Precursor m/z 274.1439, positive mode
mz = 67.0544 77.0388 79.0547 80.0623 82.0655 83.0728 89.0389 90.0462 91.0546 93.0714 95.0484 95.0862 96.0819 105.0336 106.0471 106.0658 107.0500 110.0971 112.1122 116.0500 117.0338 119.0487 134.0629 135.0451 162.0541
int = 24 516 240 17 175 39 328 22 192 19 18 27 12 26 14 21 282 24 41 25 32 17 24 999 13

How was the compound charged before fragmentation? [M+H]+. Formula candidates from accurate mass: C7H21FN5O3P (+0.1 ppm), C16H19NO3 (+0.5 ppm), C11H19F4NO2 (+5.2 ppm), C10H21F2NO5 (-7.9 ppm), C14H18F3NO (+9.4 ppm); 14 CHNOPSFCl formulas within 10 ppm. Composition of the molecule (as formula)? C16H19NO3. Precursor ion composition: C16H20NO3+. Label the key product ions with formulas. 135.0451 C8H7O2+, 89.0389 C7H5+, 77.0388 C6H5+. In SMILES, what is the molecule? O=C(Cc1cccc(C(=O)O)c1)NCC1(C2CC2)CC1. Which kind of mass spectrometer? Bruker timsTOF Pro 2. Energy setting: 60 eV. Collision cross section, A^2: 166.6.
